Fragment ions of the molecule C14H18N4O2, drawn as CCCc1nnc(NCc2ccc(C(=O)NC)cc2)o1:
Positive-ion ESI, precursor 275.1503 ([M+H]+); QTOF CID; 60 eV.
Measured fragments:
| mz | Rel. Int. |
| :-: | :-: |
| 77.0387 | 19 |
| 78.0467 | 9 |
| 79.0543 | 3 |
| 89.0388 | 11 |
| 90.0469 | 34 |
| 91.0547 | 19 |
| 92.0621 | 3 |
| 103.0555 | 2 |
| 104.0502 | 5 |
| 105.0577 | 6 |
| 107.0498 | 11 |
| 118.0416 | 9 |
| 118.0659 | 2 |
| 119.0736 | 14 |
| 120.0814 | 100 |
Collision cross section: 171.4
